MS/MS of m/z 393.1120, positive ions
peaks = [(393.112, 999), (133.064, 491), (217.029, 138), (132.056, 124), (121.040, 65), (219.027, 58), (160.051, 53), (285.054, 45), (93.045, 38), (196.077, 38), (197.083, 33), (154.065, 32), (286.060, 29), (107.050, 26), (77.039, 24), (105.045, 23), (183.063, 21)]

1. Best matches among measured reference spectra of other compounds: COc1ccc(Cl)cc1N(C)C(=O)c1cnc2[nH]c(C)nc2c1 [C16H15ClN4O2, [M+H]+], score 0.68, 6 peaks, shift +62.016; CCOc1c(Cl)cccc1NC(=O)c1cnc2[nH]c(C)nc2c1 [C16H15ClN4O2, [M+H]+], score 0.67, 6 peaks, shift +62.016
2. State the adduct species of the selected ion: [M+H]+
3. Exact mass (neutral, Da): 392.1040
4. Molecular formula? C21H17ClN4O2
5. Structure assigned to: N-[5-chloro-2-(4-methylphenoxy)phenyl]-3-methyl-[1,2,4]triazolo[4,3-a]pyridine-6-carboxamide
6. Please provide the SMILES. Cc1ccc(Oc2ccc(Cl)cc2NC(=O)c2ccc3nnc(C)n3c2)cc1
7. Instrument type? Bruker timsTOF Pro 2
8. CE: stepped 20/40/60 eV
9. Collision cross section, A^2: 197.8
